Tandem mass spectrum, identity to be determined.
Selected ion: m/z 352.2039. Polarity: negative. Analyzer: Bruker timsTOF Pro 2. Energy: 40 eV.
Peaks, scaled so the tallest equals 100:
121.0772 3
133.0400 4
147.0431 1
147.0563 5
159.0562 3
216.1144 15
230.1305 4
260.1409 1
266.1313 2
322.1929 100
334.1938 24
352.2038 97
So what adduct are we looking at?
[M-H]-
Deduce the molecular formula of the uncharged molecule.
C21H27N3O2
Candidate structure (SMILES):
O=C(c1c[nH]nc1C1CCOCC1)N1CCCC(Cc2ccccc2)C1
